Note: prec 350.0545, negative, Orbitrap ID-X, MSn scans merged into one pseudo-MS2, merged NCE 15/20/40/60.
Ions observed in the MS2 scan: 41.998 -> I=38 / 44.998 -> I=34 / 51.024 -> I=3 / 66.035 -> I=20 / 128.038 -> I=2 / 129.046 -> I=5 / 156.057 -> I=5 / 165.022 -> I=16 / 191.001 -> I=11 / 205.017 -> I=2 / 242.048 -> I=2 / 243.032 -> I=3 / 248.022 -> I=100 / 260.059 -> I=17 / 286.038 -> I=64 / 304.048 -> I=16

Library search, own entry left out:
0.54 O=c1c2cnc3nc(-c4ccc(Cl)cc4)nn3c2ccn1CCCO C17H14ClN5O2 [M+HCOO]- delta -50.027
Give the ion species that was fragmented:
[M+HCOO]-
Identify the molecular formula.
C14H12ClN3O3
Product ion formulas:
304.048 C14H11ClN3O3-; 286.038 C14H9ClN3O2-; 260.059 C13H11ClN3O-; 248.022 C11H7ClN3O2-; 191.001 C9H4ClN2O-; 165.022 C8H6ClN2-; 66.035 C4H4N-; 41.998 CNO-
Candidate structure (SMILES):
Cc1c(N2C(=O)C3C(O)CCN3C2=O)ccc(C#N)c1Cl
